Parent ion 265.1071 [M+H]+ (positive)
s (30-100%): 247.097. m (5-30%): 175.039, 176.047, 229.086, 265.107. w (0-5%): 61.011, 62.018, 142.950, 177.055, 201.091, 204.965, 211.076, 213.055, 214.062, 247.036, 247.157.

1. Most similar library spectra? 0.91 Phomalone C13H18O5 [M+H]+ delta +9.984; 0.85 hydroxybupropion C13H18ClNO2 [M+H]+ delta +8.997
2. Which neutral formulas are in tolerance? C14H16O5 (+0.2 ppm), C12H18F2O2S (+1.0 ppm), C9H17ClN4O3 (+3.4 ppm), C11H17FO6 (-4.1 ppm), C7H13F5N4O (-4.3 ppm); 11 CHNOPSFCl formulas within 5 ppm
3. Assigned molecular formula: C14H16O5
4. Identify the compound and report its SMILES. CC(C)(O)C(O)Cc1cc2ccc(=O)oc2cc1O
5. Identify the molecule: (+)-Peusedanol
6. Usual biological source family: Apiaceae
7. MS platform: Orbitrap ID-X
8. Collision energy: NCE 30
